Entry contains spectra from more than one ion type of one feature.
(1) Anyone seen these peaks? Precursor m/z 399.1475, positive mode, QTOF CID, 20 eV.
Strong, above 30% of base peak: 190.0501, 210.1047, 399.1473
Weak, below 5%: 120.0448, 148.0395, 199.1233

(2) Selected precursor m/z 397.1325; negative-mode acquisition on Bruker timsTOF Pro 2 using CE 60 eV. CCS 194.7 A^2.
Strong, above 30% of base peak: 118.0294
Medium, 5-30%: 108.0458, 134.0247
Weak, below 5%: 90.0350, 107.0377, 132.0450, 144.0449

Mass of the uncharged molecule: 398.1402 from 399.1475 as [M+H]+; 398.1398 from 397.1325 as [M-H]-.
Formula	C22H23ClN2O3
Fragments	from the [M-H]- precursor, 144.0449 C9H6NO-, 134.0247 C7H4NO2-, 118.0294 C7H4NO-, 108.0458 C6H6NO-
Smiles	c12ccccc1OC(CC(=O)N1CCC(C)(c3cccc(Cl)c3)CC1)C(=O)N2
